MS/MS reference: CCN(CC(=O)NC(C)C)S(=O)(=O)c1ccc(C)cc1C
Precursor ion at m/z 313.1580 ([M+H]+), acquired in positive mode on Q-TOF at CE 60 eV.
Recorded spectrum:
105.071 100
103.056 50
79.056 55
77.040 59
